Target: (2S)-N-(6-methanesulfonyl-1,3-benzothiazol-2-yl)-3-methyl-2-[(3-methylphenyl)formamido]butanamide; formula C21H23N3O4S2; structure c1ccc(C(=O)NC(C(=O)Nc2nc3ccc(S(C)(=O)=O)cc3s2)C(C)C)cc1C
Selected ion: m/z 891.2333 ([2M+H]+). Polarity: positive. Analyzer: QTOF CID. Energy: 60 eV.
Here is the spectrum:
119.049:30[C8H7O+] 190.122:100[C12H16NO+] 218.117:18[C13H16NO2+] 219.116:3 229.006:9 229.011:14
